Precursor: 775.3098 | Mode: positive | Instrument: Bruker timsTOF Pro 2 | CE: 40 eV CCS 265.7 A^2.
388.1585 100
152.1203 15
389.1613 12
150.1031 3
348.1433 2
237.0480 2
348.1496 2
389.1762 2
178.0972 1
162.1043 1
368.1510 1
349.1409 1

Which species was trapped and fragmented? [2M+H]+
Identify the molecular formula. C19H19F2N5O2
Give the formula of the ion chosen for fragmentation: C38H39F4N10O4+
Top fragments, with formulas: 388.1585 C19H20F2N5O2+
Which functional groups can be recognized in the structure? amide; benzene ring; piperidine; pyrazole
Propose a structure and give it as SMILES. O=C(c1c[nH]nc1-c1cccc(OC(F)F)c1)N1CCC(c2ccn[nH]2)CC1
